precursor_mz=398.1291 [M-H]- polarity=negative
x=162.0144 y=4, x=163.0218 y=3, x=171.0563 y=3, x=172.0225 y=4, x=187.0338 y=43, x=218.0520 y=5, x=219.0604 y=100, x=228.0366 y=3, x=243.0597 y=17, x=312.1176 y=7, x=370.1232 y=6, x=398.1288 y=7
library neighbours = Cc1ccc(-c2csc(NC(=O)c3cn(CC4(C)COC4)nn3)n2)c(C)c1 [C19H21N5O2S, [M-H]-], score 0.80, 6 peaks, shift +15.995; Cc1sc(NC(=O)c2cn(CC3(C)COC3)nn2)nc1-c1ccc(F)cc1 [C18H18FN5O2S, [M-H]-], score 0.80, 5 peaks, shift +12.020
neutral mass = 399.1365
formula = C19H21N5O3S
groups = amide; methoxy; benzene ring; thiazole
smiles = COc1ccc(C)cc1-c1csc(NC(=O)c2cn(CC3(C)COC3)nn2)n1
instrument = Bruker timsTOF Pro 2
collision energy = 20/40/60 eV combined
ccs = 211.7
